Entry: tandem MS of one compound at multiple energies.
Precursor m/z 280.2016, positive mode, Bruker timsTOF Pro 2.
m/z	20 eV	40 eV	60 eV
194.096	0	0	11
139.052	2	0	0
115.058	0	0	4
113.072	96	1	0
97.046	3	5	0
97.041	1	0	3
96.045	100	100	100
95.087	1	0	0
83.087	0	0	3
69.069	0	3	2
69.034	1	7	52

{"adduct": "[M+H]+", "fragments": "113.072 C5H9N2O+, 96.045 C5H6NO+, 69.034 C4H5O+", "formula": "C15H25N3O2", "name": "3-[(5-methyl-1,3-oxazol-4-yl)methyl]-1-[2-(propan-2-yl)cyclohexyl]urea", "smiles": "Cc1ocnc1CNC(=O)NC1CCCCC1C(C)C"}
